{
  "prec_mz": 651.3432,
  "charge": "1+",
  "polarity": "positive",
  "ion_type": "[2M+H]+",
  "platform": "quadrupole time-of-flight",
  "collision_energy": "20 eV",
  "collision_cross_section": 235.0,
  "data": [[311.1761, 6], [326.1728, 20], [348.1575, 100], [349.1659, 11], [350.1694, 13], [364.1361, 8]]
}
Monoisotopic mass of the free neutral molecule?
325.1678
Formula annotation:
C20H23NO3
Best-matching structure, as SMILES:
CC(CN(C(=O)CCc1ccc2ccccc2c1)C1CC1)C(=O)O
